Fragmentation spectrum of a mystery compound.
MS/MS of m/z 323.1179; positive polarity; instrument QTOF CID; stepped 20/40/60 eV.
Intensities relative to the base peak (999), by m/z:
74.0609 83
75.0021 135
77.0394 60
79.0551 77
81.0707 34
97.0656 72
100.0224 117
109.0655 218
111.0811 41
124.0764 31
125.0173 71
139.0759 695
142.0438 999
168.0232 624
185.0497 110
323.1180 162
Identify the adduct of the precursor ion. [M+H]+. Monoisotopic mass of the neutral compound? 322.1100. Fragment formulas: 185.0497 C6H9N4OS+; 168.0232 C6H6N3OS+; 142.0438 C5H8N3S+; 139.0759 C8H11O2+; 109.0655 C7H9O+. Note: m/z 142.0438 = C5H8N3S+. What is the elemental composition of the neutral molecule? C14H18N4O3S. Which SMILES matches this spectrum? COCC(NC(=O)Nc1nnc(C2CC2)s1)c1ccc(C)o1.
